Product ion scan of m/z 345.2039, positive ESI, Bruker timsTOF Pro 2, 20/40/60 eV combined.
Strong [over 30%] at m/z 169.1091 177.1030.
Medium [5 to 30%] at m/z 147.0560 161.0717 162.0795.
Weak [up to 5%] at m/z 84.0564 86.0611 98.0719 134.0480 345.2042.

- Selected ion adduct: [M+H]+
- Possible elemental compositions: C19H27F3O2 (+0.9 ppm), C17H24N6O2 (+1.6 ppm), C14H25FN6O3 (-1.7 ppm), C16H31F3O2S (-8.9 ppm); 38 CHNOPSFCl formulas within 10 ppm
- Top-ranked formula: C17H24N6O2
- what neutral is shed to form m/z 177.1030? C7H12N4O
- IHD? 9
- Connectivity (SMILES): Cn1cnnc1C1CN(C(=O)Nc2ccc(C(C)(C)C)nc2)CCO1
